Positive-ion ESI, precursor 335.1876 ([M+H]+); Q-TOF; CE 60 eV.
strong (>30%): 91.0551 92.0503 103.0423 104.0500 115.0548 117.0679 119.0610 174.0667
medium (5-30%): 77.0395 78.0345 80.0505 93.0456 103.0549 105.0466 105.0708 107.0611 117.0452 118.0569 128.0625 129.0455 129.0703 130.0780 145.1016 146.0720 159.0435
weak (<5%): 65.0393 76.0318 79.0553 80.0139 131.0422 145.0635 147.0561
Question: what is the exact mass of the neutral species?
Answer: 334.1794
Question: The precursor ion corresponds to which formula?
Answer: C20H23N4O+
Question: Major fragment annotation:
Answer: 174.0667 C9H8N3O+, 115.0548 C9H7+, 91.0551 C7H7+
Question: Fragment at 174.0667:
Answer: C9H8N3O+
Question: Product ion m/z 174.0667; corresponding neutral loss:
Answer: C11H15N
Question: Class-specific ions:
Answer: 91.0551 = benzyl/tropylium
Question: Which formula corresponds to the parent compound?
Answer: C20H22N4O
Question: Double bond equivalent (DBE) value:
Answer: 12
Question: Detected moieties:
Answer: amide; benzene ring; pyrazole
Question: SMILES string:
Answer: Cn1ncc(C(=O)NCC2(Cc3ccccc3)CC2)c1-n1cccc1
